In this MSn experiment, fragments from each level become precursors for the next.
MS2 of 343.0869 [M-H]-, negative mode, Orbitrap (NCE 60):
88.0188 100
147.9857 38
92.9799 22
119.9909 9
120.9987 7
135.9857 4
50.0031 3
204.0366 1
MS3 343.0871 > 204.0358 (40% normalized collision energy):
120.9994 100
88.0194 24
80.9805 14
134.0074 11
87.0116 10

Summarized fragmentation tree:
C16H15N4O3S- -(C6H7N2O2)-> C10H8N2OS-
formula: C16H16N4O3S
smiles: O=C(c1cc2scc(C(=O)O)c2[nH]1)N(Cc1ccnn1C)C1CC1
